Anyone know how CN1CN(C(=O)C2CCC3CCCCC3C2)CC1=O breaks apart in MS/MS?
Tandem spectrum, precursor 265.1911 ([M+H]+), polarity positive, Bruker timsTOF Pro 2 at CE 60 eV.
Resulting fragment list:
strong (>30%): 81.070 [C6H9+] 95.086 [C7H11+] 79.055 [C6H7+] 77.039 93.070 [C7H9+] 91.055 [C7H7+]
medium (5-30%): 135.117 [C10H15+] 107.086 [C8H11+] 105.070 [C8H9+]
weak (<5%): 67.055 [C5H7+] 86.060 [C4H8NO+] 117.070 [C9H9+] 119.087 [C9H11+] 121.102 [C9H13+] 137.132 [C10H17+] 166.160 [C11H20N+] 109.101 [C8H13+]
